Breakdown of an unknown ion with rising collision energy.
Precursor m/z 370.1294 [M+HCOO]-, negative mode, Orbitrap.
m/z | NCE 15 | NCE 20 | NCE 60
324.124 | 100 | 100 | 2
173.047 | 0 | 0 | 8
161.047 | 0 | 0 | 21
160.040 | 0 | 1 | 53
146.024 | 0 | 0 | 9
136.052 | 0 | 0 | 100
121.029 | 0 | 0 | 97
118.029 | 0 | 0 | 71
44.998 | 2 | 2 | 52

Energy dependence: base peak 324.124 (C19H18NO4-) at low CE -> 136.052 (C8H8O2-) at high CE.
Give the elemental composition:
C19H19NO4
Structure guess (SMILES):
COc1ccc(CCNc2cc(=O)oc3ccccc23)cc1OC
